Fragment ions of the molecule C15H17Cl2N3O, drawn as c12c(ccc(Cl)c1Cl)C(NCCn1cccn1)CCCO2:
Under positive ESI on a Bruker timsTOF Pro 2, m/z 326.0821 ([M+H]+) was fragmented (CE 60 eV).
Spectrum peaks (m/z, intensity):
Mass  int
145.065  1.00
158.977  0.35
127.055  0.31
115.055  0.29
174.972  0.23
116.062  0.19
117.070  0.15
144.057  0.15
111.000  0.10
180.034  0.09
165.011  0.09
151.031  0.06
179.027  0.06
123.000  0.04
146.977  0.03
91.055  0.02
CCS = 172.5
